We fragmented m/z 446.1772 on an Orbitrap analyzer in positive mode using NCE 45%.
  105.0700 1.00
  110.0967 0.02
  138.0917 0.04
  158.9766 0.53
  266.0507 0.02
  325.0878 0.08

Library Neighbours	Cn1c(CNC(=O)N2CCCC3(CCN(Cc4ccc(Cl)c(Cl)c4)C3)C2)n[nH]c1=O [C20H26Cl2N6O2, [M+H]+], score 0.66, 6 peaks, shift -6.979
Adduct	[M+H]+
Candidate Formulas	C15H27F3N5O5P (-0.6 ppm), C22H28ClN5OS (-0.9 ppm), C11H24F5N7O6 (-2.0 ppm), C24H29Cl2N3O (+2.6 ppm); 93 CHNOPSFCl formulas within 5 ppm
Formula	C24H29Cl2N3O
Fragments	325.0878 C16H19Cl2N2O+; 158.9766 C7H5Cl2+; 105.0700 C8H9+
Smiles	Cc1ccc(CNC(=O)N2CCCC3(CCN(Cc4ccc(Cl)c(Cl)c4)C3)C2)cc1
